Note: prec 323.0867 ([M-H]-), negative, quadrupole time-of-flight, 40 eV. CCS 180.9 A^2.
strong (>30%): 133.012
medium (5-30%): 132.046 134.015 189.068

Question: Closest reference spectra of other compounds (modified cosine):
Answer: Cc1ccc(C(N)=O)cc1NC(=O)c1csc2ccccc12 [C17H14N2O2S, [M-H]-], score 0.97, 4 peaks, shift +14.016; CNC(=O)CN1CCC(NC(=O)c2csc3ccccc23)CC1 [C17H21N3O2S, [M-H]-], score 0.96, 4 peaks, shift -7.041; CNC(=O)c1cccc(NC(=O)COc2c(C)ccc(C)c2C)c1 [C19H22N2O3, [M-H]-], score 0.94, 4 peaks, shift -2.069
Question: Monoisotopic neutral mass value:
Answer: 324.0932
Question: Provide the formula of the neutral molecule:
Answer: C18H16N2O2S
Question: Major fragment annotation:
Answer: 189.068 C10H9N2O2-; 133.012 C8H5S-; 132.046 C8H6NO-
Question: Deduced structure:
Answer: c1ccc2scc(C(=O)Nc3cc(C(=O)NC)ccc3C)c2c1
